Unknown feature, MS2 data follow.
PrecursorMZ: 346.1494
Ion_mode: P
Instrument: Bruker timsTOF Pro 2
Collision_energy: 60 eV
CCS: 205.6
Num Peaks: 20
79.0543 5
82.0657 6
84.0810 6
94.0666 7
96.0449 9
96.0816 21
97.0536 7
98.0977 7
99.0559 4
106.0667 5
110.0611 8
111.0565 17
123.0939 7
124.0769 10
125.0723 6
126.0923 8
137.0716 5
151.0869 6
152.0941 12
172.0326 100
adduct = [M+H]+
formula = C14H18F3N5O2
smiles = c1c(NC(=O)N2CCCC3C(=O)N(C)CC32)c(C(F)(F)F)nn1C
